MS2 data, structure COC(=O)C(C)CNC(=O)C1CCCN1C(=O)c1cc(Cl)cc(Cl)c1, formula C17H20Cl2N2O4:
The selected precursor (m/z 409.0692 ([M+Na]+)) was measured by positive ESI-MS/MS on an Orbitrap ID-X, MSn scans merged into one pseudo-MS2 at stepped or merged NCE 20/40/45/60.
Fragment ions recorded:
strong (>30%): 108.9839 172.9557 172.9669 409.0719
medium (5-30%): 53.0386 74.0150 86.9632 126.9946 128.0025 162.9712
